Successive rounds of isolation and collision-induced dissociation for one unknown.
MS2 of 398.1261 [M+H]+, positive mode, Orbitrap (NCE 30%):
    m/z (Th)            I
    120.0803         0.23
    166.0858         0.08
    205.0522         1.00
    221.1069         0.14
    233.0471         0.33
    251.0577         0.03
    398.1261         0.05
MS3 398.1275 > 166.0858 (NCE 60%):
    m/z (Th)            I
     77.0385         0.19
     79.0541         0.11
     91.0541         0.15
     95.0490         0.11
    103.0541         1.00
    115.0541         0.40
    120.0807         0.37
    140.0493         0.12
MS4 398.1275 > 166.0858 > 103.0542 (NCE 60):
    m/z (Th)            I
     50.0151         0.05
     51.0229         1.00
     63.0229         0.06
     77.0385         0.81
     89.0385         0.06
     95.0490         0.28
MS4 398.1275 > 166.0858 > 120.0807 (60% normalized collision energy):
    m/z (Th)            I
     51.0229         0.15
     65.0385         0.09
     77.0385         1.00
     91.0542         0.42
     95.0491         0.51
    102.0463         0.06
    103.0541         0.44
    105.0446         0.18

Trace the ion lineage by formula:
C21H21ClN3O3+ -(C12H9ClN2O)-> C9H12NO2+ -(CH5NO2)-> C8H7+
C21H21ClN3O3+ -(C12H9ClN2O)-> C9H12NO2+ -(CH2O2)-> C8H10N+
{"formula": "C21H20ClN3O3", "smiles": "Cc1[nH]nc(-c2ccc(Cl)cc2)c1CC(=O)NC(Cc1ccccc1)C(=O)O"}
